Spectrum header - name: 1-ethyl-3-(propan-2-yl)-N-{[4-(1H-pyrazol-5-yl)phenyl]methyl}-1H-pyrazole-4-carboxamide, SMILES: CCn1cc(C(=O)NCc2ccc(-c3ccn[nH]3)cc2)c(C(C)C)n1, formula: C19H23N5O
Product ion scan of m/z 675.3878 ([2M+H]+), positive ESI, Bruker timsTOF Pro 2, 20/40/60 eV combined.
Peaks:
>30%:
157.077 [C10H9N2+] / 338.199 [C19H24N5O+]
<5%:
165.102 [C9H13N2O+] / 194.130 [C10H16N3O+]
